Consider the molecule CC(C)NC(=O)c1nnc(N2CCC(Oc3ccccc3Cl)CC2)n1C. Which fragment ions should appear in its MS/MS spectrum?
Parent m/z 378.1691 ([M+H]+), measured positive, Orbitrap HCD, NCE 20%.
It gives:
91.054 (5), 188.118 (6), 191.056 (15), 196.119 (8), 250.166 (32), 378.169 (100)
